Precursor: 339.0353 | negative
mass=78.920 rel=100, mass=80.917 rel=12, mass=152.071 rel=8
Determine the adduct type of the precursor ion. [M-H]-
Determine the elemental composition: C14H17BrN2O3
Major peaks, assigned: 152.071 C8H10NO2-; 78.920 Br-
Moieties: carboxylic acid; amide; pyridine; piperidine; aryl bromide
Compound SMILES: O=C(O)CCC1CCCCN1C(=O)c1ccncc1Br
Instrument: Bruker timsTOF Pro 2
Which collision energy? 40 eV
Collision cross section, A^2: 167.5
